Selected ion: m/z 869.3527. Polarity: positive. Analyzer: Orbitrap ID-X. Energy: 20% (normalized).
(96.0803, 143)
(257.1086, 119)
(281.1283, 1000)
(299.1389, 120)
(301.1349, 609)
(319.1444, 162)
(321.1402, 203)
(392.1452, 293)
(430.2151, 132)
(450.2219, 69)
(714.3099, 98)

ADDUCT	[M+H]+
FORMULA	C40H52F4N6O9S
NAME	Voxilaprevir
SMILES	CCC1C2CN(C(=O)C(C(C)(C)C)NC(=O)OC3CC3CCCCC(F)(F)c3nc4ccc(OC)cc4nc3O2)C1C(=O)NC1(C(=O)NS(=O)(=O)C2(C)CC2)CC1C(F)F
